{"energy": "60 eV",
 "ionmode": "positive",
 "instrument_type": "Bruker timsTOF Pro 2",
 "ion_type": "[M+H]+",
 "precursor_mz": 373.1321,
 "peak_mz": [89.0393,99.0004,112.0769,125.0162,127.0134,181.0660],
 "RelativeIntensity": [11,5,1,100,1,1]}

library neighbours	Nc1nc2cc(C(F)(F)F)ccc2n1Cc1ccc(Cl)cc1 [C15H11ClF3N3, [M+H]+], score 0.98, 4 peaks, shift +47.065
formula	C20H21ClN2O3
groups	amide, benzene ring, piperidine, aryl chloride
smiles	NC(=O)C1CCN(C(=O)c2ccccc2OCc2ccccc2Cl)CC1
